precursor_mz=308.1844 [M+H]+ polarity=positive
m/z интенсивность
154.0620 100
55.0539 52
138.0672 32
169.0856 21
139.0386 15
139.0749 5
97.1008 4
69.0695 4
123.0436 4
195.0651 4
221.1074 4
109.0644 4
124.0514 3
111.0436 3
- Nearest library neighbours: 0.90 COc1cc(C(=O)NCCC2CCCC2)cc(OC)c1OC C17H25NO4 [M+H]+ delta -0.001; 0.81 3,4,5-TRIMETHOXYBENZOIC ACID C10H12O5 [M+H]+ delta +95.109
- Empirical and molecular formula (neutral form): C17H25NO4
- Major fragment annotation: 154.0620 C8H10O3+, 138.0672 C8H10O2+, 55.0539 C4H7+
- Which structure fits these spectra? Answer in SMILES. COc1cc(C(=O)NC2CCC(C)CC2)cc(OC)c1OC
- Instrument: Orbitrap ID-X
- CE: 60% (normalized)
